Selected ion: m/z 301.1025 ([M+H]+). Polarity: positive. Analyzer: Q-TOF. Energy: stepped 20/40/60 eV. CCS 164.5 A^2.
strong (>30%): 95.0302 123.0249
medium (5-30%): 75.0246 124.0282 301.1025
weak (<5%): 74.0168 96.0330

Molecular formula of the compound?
C13H17FN2O3S
What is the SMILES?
CCNS(=O)(=O)C1CCN(C(=O)c2ccc(F)cc2)C1
